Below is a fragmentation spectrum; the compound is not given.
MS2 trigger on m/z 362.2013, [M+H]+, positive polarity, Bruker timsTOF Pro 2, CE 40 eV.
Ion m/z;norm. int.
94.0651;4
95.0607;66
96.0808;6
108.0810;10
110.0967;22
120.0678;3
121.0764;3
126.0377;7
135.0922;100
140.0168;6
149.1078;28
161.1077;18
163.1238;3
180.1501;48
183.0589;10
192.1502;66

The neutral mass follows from [M+H]+ as 362.2013 - 1.0073 = 361.1940 Da.
Candidates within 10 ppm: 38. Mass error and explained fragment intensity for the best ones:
C18H27N5OS +1.1 ppm, 99%
C15H28FN5O2S -2.1 ppm, 100%
C16H29FN3O3P +2.7 ppm, 96%
C16H32N3O2PS -3.5 ppm, 99%
C15H25F2N5O3 +4.1 ppm, 97%
Candidates C18H27N5OS and C15H28FN5O2S share identical fragment coverage; final call C18H27N5OS (+1.1 ppm, RDBE 8).
Top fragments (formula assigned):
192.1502 C11H18N3+, loss of C7H10N2OS
180.1501 C10H18N3+, loss of C8H10N2OS
161.1077 C10H13N2+, loss of C8H15N3OS
149.1078 C9H13N2+, loss of C9H15N3OS
135.0922 C8H11N2+, loss of C10H17N3OS
110.0967 C7H12N+, loss of C11H16N4OS
95.0607 C5H7N2+, loss of C13H21N3OS
Interpreted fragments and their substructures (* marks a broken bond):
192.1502 *CC1CCCN(C)C1c1cnn(C)c1
180.1501 *C1CCCN(C)C1c1cnn(C)c1
110.0967 *CC1CCCN(C)C1*
95.0607 *C(*)c1cnn(C)c1
Conclusion: 1-methyl-1-{[(2R,3S)-1-methyl-2-(1-methyl-1H-pyrazol-4-yl)piperidin-3-yl]methyl}-3-(4-methylthiophen-3-yl)urea, C18H27N5OS, C1(CN(C)C(=O)Nc2cscc2C)CCCN(C)C1c1cnn(C)c1.
